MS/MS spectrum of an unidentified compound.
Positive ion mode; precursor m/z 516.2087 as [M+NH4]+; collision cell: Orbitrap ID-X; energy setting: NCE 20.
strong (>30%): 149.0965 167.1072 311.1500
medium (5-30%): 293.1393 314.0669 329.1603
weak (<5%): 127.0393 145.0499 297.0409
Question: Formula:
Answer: C23H30O12
Question: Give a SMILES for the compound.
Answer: CC(C)(O)C1CC=C(C(=O)OCC2OC(Oc3c(O)cc(C(=O)O)cc3O)C(O)C(O)C2O)CC1
